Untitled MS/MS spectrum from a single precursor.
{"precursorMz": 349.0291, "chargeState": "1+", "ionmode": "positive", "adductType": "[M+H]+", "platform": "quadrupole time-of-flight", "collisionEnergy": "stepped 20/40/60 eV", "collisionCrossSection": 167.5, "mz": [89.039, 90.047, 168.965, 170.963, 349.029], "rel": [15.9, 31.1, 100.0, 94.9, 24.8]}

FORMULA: C14H13BrN4O2
SMILES: Cn1c(=O)c2c(ncn2Cc2ccccc2Br)n(C)c1=O
